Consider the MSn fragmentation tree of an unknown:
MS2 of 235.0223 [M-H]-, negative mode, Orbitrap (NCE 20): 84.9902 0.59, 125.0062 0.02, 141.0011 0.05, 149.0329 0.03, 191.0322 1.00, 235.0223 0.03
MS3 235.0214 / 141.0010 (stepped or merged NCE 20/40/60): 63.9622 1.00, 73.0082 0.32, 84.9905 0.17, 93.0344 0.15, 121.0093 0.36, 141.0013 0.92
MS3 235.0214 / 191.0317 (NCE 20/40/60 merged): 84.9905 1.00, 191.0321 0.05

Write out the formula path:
C9H6F3O4-, minus CO2 gives C8H6F3O2-
Question: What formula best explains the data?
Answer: C9H7F3O4
Question: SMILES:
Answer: O=C(O)C(O)c1cccc(OC(F)(F)F)c1
